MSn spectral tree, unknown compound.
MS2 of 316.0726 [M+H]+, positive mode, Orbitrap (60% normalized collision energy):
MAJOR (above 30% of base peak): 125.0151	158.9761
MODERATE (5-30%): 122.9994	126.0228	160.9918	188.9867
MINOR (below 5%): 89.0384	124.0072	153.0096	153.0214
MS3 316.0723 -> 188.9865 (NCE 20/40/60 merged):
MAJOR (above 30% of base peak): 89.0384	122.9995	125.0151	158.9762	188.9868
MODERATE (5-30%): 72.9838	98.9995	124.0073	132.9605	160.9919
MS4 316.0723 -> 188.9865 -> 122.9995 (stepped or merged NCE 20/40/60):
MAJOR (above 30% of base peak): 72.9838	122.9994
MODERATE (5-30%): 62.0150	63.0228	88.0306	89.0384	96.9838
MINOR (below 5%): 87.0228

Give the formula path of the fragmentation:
C12H16Cl2N5O+ -(C4H9N5)-> C8H7Cl2O+ -(CH3ClO)-> C7H4Cl+
FORMULA: C12H15Cl2N5O
SMILES: CCCn1nnc(NCc2cc(Cl)cc(Cl)c2OC)n1
